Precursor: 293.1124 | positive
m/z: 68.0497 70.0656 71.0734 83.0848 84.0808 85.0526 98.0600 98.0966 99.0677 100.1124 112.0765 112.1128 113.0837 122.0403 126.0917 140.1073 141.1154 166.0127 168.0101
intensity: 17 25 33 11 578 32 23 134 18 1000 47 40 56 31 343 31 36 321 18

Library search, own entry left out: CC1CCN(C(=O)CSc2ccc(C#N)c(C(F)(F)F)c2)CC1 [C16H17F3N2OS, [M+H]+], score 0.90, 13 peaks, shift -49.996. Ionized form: [M+H]+. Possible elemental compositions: C9H17ClN6O3 (+0.2 ppm), C17H21ClS (-0.4 ppm), C15H17FN2OS (+1.9 ppm); 39 CHNOPSFCl formulas within 10 ppm. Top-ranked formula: C15H17FN2OS. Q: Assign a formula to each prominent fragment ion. 166.0127 C8H5FNS+, 126.0917 C7H12NO+, 113.0837 C6H11NO+, 112.1128 C7H14N+, 112.0765 C6H10NO+, 100.1124 C6H14N+, 98.0966 C6H12N+, 84.0808 C5H10N+. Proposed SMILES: C1CN(C(=O)CSc2ccc(C#N)cc2F)CCC1C. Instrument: Bruker timsTOF Pro 2. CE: 40 eV. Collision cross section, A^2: 168.2.
